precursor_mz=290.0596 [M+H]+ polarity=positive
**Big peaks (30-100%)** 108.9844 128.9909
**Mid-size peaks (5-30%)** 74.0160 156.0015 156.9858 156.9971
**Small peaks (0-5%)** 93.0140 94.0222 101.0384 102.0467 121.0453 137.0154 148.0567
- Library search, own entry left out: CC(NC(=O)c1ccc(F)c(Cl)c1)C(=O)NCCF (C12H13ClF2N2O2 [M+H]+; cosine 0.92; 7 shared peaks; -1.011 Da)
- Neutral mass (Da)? 289.0517
- Possible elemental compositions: C12H13ClFNO4 (+2.1 ppm), C11H16NO4PS (-5.0 ppm), C14H12NO4P (+6.7 ppm), C6H11F3N5O3P (-9.8 ppm); 50 CHNOPSFCl formulas within 10 ppm
- What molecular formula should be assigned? C12H13ClFNO4
- Parent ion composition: C12H14ClFNO4+
- Top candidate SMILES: COCC(C)(NC(=O)c1ccc(Cl)c(F)c1)C(=O)O
- Which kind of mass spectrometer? Bruker timsTOF Pro 2
- Collision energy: 60 eV
- Collision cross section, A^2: 160.8
